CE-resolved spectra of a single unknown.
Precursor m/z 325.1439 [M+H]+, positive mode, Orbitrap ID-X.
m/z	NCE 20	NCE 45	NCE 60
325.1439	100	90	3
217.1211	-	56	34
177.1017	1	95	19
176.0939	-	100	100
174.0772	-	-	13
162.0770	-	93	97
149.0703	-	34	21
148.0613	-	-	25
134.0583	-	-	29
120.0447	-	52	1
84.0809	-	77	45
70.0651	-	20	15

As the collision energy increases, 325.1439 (C13H21N6O2S+) gives way to 176.0939 (C8H10N5+) as the dominant ion.
{"fragments": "176.0939 C8H10N5+, 174.0772 C8H8N5+, 162.0770 C7H8N5+, 148.0613 C6H6N5+, 134.0583 C6H6N4+, 84.0809 C5H10N+, 70.0651 C4H8N+", "formula": "C13H20N6O2S", "smiles": "S(C)(=O)(=O)N(C)C1CCN(c2ncnc3ncn(C)c23)CC1"}
